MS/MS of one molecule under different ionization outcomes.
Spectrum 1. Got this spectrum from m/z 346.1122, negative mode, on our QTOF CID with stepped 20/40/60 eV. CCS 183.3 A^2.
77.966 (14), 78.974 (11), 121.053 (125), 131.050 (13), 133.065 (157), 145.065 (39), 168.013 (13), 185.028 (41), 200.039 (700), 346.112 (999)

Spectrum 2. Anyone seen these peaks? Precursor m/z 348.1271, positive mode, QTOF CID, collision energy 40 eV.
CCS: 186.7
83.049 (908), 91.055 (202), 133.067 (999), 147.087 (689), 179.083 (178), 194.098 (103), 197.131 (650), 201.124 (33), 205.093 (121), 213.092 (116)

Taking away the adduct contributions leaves 347.1195 from 346.1122 as [M-H]-, 347.1198 from 348.1271 as [M+H]+.
What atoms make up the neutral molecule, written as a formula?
C18H21NO4S
Fragment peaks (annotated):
from the [M+H]+ precursor, 91.055 C7H7+
Predicted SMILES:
COc1ccc(C)cc1S(=O)(=O)NCC1CCOc2ccccc21
Proper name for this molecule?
N-[(3,4-dihydro-2H-1-benzopyran-4-yl)methyl]-2-methoxy-5-methylbenzene-1-sulfonamide
